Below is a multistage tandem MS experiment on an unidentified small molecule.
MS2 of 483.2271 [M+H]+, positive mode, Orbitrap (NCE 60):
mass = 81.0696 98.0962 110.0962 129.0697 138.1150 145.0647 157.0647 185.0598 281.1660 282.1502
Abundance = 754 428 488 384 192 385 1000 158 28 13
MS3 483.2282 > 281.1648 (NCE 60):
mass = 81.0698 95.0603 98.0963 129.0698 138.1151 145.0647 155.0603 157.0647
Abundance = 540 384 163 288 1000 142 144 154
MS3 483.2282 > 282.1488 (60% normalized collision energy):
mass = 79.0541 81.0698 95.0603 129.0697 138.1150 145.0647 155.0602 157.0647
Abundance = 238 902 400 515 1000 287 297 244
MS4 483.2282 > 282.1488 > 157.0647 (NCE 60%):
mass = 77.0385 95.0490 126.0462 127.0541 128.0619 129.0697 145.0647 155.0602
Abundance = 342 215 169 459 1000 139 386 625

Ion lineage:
C30H31N2O4+ -(C12H10O3)-> C18H21N2O+
C30H31N2O4+ -(C12H11NO2)-> C18H20NO2+ -(C7H11NO)-> C11H9O+
Molecular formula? C30H30N2O4
Please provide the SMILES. O=C(COc1ccc2ccccc2c1)NC1CCCCC1NC(=O)COc1ccc2ccccc2c1
